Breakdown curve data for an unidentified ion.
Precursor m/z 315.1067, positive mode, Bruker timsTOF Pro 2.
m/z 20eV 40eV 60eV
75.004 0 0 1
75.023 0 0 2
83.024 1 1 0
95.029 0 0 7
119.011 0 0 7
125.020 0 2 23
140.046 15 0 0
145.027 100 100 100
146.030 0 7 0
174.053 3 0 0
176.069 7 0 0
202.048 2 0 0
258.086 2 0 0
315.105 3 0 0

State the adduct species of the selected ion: [M+H]+. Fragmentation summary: 145.027 C7H4F3+, 140.046 C5H6N3O2+, 125.020 C7H3F2+. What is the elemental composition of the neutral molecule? C13H13F3N4O2. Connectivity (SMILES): Cc1noc(CNC(=O)N(C)Cc2cc(F)c(F)c(F)c2)n1. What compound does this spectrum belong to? 1-methyl-3-[(3-methyl-1,2,4-oxadiazol-5-yl)methyl]-1-[(3,4,5-trifluorophenyl)methyl]urea.
